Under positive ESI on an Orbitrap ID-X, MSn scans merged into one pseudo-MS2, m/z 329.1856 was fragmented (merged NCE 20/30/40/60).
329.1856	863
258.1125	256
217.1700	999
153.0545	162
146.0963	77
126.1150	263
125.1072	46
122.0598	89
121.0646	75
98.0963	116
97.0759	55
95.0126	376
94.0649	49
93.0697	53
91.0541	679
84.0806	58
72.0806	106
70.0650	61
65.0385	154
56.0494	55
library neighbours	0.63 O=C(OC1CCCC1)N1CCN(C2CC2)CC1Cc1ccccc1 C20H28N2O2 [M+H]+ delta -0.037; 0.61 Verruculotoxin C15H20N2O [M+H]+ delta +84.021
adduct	[M+H]+
candidate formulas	C19H24N2O3 (-1.1 ppm), C14H25ClN6O (+1.5 ppm), C16H25FN2O4 (-4.6 ppm); 18 CHNOPSFCl formulas within 5 ppm
formula	C19H24N2O3
precursor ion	C19H25N2O3+
name	2-(4-benzyl-1-piperazinyl)-1-methylethyl 2-furoate
smiles	CC(CN1CCN(Cc2ccccc2)CC1)OC(=O)c1ccco1
